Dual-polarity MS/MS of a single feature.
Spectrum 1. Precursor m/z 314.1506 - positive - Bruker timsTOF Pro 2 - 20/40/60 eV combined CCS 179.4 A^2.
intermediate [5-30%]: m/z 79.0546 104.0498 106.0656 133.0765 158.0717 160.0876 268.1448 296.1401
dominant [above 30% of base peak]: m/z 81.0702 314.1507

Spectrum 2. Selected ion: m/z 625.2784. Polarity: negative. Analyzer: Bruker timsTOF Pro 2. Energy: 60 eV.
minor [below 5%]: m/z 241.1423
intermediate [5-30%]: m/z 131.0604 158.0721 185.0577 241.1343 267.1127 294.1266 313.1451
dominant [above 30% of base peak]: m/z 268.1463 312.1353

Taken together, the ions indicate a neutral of 313.1433 from 314.1506 as [M+H]+; 313.1428 from 625.2784 as [2M-H]-.
{"formula": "C17H19N3O3", "fragments": "from the [M+H]+ precursor, 268.1448 C16H18N3O+, 160.0876 C9H10N3+, 104.0498 C7H6N+, 81.0702 C6H9+, 79.0546 C6H7+", "smiles": "O=C(O)C1CCCC(C(=O)Nc2cnn(-c3ccccc3)c2)C1", "name": "3-[(1-phenyl-1H-pyrazol-4-yl)carbamoyl]cyclohexane-1-carboxylic acid"}
